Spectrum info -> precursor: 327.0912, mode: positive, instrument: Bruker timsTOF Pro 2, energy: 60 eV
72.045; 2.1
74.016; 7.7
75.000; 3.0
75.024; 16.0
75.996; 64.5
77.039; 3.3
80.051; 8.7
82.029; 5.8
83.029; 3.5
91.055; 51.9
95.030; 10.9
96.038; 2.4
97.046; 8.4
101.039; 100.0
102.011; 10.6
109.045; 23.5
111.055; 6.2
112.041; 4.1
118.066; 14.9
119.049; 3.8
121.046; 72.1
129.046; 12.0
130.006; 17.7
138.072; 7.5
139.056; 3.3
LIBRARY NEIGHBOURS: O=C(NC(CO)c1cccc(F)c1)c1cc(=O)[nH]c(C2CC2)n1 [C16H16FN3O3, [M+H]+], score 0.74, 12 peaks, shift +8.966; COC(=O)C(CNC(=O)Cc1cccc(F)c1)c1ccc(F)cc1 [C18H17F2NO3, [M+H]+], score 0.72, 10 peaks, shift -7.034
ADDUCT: [M+H]+
FORMULA: C15H16ClFN2O3
SMILES: Cc1noc(Cl)c1CCC(=O)NC(CO)c1cccc(F)c1
NAME: 3-(5-chloro-3-methyl-1,2-oxazol-4-yl)-N-[1-(3-fluorophenyl)-2-hydroxyethyl]propanamide
